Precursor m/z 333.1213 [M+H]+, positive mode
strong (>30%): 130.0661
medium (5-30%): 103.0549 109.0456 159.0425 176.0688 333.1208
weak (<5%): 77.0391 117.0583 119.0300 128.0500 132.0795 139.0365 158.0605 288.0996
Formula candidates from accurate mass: C18H15F3N2O (+1.1 ppm), C16H12N8O (+1.9 ppm), C9H21FN4O6S (-7.7 ppm), C10H16F4N4O4 (+9.8 ppm); 75 CHNOPSFCl formulas within 10 ppm. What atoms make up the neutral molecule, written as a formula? C18H15F3N2O. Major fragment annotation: 176.0688 C8H9F3N+, 159.0425 C8H6F3+. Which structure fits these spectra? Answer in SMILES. O=C(Cc1c[nH]c2ccccc12)NCc1cccc(C(F)(F)F)c1. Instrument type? Bruker timsTOF Pro 2. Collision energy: 20/40/60 eV combined. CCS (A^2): 177.2.
